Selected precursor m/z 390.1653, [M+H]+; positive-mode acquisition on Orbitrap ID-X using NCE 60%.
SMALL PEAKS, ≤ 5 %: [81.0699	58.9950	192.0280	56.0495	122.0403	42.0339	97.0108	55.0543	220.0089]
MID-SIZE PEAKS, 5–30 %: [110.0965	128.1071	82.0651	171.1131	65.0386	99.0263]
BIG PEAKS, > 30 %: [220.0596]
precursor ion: C20H25FN3O2S+
formula: C20H24FN3O2S
rdbe: 10
groups: tertiary amine, carbamate, benzene ring, piperidine, thiazole, aryl fluoride
smiles: CC(C)(NC(=O)OC1CN2CCC1CC2)c1csc(-c2ccc(F)cc2)n1
name: Ibiglustat
